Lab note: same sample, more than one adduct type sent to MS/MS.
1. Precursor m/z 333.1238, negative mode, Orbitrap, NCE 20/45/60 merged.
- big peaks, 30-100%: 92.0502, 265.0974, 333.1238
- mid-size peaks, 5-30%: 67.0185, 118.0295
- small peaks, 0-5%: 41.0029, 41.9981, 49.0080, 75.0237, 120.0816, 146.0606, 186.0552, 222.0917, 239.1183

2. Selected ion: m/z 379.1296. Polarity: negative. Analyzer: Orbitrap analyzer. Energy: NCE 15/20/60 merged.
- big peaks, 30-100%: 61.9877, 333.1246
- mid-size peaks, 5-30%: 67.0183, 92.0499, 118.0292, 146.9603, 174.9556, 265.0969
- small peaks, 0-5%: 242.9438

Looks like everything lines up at 334.1311 from 333.1238 as [M-H]-; 334.1314 from 379.1296 as [M+HCOO]- neutral.
1. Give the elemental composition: C20H18N2O3
2. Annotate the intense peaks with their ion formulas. from the [M-H]- precursor, 265.0974 C16H13N2O2-, 118.0295 C7H4NO-, 92.0502 C6H6N-, 67.0185 C4H3O-, 41.9981 CNO-
3. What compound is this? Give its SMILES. Cc1cc(C)cc(NC(=O)c2ccc(NC(=O)c3ccco3)cc2)c1
